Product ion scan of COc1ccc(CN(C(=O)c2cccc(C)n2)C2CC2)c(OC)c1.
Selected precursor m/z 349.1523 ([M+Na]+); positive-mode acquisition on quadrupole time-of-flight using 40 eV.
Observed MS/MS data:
HIGH (30-100%): 121.0638, 151.0770 [C9H11O2+], 186.0657 [C10H11NaO2+] | MID (5-30%): 77.0374, 104.0489 [C7H6N+], 132.0449 [C8H6NO+], 159.0565 [C9H7N2O+] | LOW (0-5%): 77.0400 [C6H5+], 89.0401 [C7H5+], 105.0714 [C8H9+], 115.0393, 123.0759, 131.0687, 158.0751 [C11H10O+], 190.0944
CCS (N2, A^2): 186.3
